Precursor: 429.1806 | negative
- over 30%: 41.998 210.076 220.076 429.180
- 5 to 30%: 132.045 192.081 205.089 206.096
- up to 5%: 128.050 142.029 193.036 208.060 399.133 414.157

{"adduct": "[M-H]-", "formula": "C26H26N2O4", "diagnostic_ions": "41.998 = cyanate", "class": "Organoheterocyclic compounds / Indoles and derivatives", "smiles": "COc1cc(C(=O)NCC(c2ccccc2)c2c[nH]c3ccccc23)cc(OC)c1OC", "instrument": "Orbitrap ID-X, MSn scans merged into one pseudo-MS2", "collision_energy": "stepped or merged NCE 20/30/40/45/60"}
